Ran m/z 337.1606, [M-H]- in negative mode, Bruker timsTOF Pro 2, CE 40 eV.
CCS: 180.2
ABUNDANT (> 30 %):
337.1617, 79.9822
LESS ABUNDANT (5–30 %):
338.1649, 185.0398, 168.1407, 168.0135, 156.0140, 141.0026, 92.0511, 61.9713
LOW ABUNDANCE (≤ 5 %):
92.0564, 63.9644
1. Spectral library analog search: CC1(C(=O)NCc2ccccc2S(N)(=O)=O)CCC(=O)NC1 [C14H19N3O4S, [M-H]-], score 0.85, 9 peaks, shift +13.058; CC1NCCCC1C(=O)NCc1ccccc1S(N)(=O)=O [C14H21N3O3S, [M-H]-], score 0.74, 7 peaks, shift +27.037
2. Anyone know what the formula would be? C17H26N2O3S
3. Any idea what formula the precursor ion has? C17H25N2O3S-
4. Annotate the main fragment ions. 168.1407 C10H18NO-; 168.0135 C7H6NO2S-; 156.0140 C6H6NO2S-; 141.0026 C6H5O2S-; 92.0511 C6H6N-; 79.9822 H2NO2S-; 61.9713 NOS-
5. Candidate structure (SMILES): CC1CCC(C)(C(=O)NCc2ccccc2S(N)(=O)=O)C1(C)C
6. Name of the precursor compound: (1R,3S)-1,2,2,3-tetramethyl-N-[(2-sulfamoylphenyl)methyl]cyclopentane-1-carboxamide
